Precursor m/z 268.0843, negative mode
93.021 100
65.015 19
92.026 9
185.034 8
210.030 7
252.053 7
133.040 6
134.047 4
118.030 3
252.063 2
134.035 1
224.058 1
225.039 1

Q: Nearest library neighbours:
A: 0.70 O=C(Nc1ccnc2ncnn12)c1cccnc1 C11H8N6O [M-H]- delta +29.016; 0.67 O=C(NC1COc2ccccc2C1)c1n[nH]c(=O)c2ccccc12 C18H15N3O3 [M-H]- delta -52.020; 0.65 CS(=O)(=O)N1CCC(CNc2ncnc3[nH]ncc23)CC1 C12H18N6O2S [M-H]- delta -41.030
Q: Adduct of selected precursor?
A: [M-H]-
Q: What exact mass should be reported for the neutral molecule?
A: 269.0913
Q: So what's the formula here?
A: C13H11N5O2
Q: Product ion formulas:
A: 252.053 C12H6N5O2-; 134.047 C5H4N5-; 118.030 C7H4NO-
Q: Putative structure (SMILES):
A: COc1ccc(C(=O)Nc2ccnc3ncnn23)cc1
Q: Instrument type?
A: Bruker timsTOF Pro 2
Q: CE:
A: 60 eV
Q: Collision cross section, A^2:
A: 162.0
